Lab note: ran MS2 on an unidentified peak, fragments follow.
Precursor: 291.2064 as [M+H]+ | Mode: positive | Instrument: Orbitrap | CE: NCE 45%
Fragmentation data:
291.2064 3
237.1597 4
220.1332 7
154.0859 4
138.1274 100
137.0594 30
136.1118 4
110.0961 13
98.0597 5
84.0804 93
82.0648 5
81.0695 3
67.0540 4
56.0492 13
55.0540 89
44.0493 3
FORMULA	C17H26N2O2
GROUPS	amide; tertiary amine; piperidine; furan
SMILES	CC(C)c1ccoc1C(=O)NC1CCN(CC2CC2)CC1
